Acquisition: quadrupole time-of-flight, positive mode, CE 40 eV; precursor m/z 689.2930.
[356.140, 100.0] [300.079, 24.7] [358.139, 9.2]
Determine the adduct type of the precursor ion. [2M+Na]+. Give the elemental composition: C17H23N3O2S. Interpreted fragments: 356.140 C17H23N3NaO2S+.
